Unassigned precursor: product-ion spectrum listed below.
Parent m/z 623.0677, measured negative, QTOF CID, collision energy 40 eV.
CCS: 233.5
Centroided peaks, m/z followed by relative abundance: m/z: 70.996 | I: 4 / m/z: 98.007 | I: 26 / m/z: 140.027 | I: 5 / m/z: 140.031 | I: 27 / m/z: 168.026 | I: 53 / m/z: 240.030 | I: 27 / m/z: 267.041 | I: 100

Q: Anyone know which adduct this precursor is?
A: [2M-H]-
Q: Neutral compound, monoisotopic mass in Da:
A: 312.0380
Q: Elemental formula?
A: C13H10F2N2O3S
Q: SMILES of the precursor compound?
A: Cc1ncsc1C(=O)NC(C(=O)O)c1ccc(F)c(F)c1
